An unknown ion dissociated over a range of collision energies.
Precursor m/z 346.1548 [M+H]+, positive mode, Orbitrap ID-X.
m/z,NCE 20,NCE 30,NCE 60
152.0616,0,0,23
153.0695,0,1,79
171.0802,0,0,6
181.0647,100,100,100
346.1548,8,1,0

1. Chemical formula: C21H19N3O2
2. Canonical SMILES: O=C(c1ccc(-c2ccccc2)cc1)N1CC(c2nc(C3CC3)no2)C1
